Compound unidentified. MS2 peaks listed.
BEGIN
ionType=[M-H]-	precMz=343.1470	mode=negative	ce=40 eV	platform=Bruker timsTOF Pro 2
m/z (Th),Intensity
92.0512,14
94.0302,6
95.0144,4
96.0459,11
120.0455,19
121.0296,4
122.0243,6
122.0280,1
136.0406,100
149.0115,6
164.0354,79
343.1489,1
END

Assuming [M-H]-, what neutral mass results? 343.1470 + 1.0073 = 344.1543 Da.
How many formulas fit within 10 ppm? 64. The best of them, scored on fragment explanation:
C12H21FN8OS -0.1 ppm, 100%
C16H22F2N2O4 -1.4 ppm, 100%
C19H21FN2O3 +1.9 ppm, 100%
C11H20N8O5 -4.0 ppm, 100%
C14H22ClFN6O +4.4 ppm, 100%
C19H21FN2O3 and C11H20N8O5 explain the fragments about equally well. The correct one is C19H21FN2O3 (+1.9 ppm, RDBE 10).
Key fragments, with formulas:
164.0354 C8H6NO3-, loss of C11H14FN
149.0115 C7H3NO3-, loss of C12H17FN
136.0406 C7H6NO2-, loss of C12H14FNO
122.0243 C6H4NO2-, loss of C13H16FNO
121.0296 C7H5O2-, loss of C12H15FN2O
120.0455 C7H6NO-, loss of C12H14FNO2
96.0459 C5H6NO-, loss of C14H14FNO2
94.0302 C5H4NO-, loss of C14H16FNO2
Possible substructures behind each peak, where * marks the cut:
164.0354 *C(=O)Cn1c(C)cc(O)cc1=O
149.0115 *C(=O)Cn1c(*)cc(O)cc1=O
136.0406 *Cn1c(C)cc(O)cc1=O
122.0243 *n1c(C)cc(O)cc1=O
Record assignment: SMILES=c1c(O)cc(C)n(CC(=O)N2CCC(Cc3ccc(F)cc3)C2)c1=O; formula=C19H21FN2O3
